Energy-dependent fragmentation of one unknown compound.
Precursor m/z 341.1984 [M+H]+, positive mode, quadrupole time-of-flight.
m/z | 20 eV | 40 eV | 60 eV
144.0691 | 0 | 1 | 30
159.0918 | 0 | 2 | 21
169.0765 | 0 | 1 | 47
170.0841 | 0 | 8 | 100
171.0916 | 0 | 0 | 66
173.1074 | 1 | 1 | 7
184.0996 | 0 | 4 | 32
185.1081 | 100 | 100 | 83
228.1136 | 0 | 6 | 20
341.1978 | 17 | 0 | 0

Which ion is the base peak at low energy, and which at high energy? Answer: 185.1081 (C12H13N2+) and 170.0841 (C11H10N2+), respectively.
Question: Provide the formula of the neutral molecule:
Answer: C19H24N4O2
Question: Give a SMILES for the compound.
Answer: CN(C)C(=O)C1(C(=O)NCc2ccc3c(c2)nc(C2CC2)n3C)CC1
Question: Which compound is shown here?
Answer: N1-[(2-cyclopropyl-1-methyl-1H-1,3-benzodiazol-5-yl)methyl]-N'1,N'1-dimethylcyclopropane-1,1-dicarboxamide
